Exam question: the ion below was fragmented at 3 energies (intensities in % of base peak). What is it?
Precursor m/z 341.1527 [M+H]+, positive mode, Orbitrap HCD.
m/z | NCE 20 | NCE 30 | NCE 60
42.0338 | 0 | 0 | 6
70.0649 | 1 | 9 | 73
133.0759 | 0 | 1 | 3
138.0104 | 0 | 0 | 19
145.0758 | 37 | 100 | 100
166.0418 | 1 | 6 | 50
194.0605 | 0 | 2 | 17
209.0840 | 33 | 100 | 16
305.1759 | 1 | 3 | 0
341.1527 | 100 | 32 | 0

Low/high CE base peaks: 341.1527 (C19H22ClN4+) / 145.0758 (C9H9N2+).
{"formula": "C19H21ClN4", "smiles": "Cn1c(CN2CCN(c3cccc(Cl)c3)CC2)nc2ccccc21"}
